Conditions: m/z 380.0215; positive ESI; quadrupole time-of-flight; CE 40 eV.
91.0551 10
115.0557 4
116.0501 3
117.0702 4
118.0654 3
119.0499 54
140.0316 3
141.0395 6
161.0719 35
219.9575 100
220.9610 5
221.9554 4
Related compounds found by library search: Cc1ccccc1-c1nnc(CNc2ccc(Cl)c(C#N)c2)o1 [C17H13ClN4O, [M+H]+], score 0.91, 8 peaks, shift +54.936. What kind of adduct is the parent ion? [M+H]+. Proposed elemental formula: C16H12BrF2N3O. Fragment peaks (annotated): 219.9575 C7H5BrF2N+, 161.0719 C9H9N2O+, 141.0395 C7H5F2N+. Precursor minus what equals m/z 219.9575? C9H8N2O. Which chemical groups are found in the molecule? aniline nitrogen, benzene ring, aryl fluoride, aryl bromide. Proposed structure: Cc1ccccc1-c1nnc(CNc2c(F)cc(F)cc2Br)o1.
